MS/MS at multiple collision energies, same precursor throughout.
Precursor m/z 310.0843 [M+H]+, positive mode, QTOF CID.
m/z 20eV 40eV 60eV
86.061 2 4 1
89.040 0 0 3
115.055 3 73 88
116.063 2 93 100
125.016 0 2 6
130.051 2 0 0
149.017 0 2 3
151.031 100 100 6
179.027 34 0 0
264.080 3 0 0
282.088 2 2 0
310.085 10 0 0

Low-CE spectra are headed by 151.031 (C9H8Cl+); high-CE spectra are headed by 116.063 (C9H8+).
Major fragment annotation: 179.027 C10H8ClO+, 151.031 C9H8Cl+, 116.063 C9H8+, 115.055 C9H7+. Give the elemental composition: C15H16ClNO4. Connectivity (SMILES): O=C(O)C1CN(C(=O)C2(c3ccc(Cl)cc3)CC2)CCO1.
